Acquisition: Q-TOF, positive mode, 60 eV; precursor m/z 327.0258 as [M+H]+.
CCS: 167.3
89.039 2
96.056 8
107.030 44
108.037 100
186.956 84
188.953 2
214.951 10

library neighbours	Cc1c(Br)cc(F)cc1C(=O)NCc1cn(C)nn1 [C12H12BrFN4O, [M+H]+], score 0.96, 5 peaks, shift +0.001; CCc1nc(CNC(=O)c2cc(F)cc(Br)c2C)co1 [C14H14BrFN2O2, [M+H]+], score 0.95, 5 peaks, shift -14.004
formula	C12H12BrFN4O
fragments	186.956 C7H5BrF+; 108.037 C7H5F+; 107.030 C7H4F+
groups	amide, benzene ring, aryl fluoride, aryl bromide
smiles	c1(C(=O)NC(C)c2nc[nH]n2)cc(F)cc(Br)c1C
